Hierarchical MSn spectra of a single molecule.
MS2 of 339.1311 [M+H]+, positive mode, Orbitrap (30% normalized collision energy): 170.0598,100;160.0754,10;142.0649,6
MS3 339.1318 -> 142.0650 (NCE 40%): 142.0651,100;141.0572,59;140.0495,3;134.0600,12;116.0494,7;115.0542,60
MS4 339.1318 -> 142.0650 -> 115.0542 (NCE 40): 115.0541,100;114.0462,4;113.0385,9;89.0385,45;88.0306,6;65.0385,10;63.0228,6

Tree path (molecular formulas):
C17H18F3N2O2+ -(C7H10F3NO2)-> C10H8N+ -(CHN)-> C9H7+
Identify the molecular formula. C17H17F3N2O2
Inferred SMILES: O=C(Cc1cccc2cccnc12)N1CCC(O)(C(F)(F)F)CC1
